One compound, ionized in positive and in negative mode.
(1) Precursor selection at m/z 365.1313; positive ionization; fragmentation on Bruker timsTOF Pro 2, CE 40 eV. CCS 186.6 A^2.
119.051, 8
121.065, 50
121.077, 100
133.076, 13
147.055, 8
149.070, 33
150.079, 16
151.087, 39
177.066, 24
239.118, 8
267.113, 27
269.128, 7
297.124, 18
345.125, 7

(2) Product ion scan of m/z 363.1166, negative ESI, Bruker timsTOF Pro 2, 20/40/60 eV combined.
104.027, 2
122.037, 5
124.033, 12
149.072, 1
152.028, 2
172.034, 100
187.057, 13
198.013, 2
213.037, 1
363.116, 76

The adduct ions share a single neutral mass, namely 364.1240 from 365.1313 as [M+H]+; 364.1239 from 363.1166 as [M-H]-.
FORMULA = C18H18F2N2O4
FRAGMENTS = from the [M+H]+ precursor, 267.113 C16H15N2O2+; 151.087 C8H11N2O+; 149.070 C8H9N2O+; 121.077 C7H9N2+; 121.065 C8H9O+
SMILES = COc1ccc(CC(=O)Nc2cnc3c(c2)COCC3)cc1OC(F)F
